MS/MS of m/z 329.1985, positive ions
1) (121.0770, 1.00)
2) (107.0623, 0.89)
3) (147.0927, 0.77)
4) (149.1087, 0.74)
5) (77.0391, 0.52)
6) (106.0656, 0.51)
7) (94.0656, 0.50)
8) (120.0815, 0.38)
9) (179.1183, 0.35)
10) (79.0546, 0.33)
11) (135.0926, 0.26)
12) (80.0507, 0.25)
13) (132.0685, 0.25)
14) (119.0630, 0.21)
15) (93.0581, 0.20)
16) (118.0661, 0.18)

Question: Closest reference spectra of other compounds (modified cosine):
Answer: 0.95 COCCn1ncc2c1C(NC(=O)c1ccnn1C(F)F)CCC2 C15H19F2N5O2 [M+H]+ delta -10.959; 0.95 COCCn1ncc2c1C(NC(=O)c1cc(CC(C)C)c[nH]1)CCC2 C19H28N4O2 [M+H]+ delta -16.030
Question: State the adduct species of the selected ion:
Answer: [M+H]+
Question: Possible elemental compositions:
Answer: C16H29N2O3P (-1.1 ppm), C18H24N4O2 (+4.0 ppm), C23H24N2 (-8.3 ppm); 27 CHNOPSFCl formulas within 10 ppm
Question: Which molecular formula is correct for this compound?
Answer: C18H24N4O2
Question: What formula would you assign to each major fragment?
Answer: 149.1087 C9H13N2+, 147.0927 C9H11N2+, 121.0770 C7H9N2+, 107.0623 C6H7N2+, 77.0391 C6H5+
Question: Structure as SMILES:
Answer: COCCn1ncc2c1C(NC(=O)c1[nH]ccc1C1CC1)CCC2
Question: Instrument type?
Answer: Bruker timsTOF Pro 2
Question: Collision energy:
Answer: 60 eV
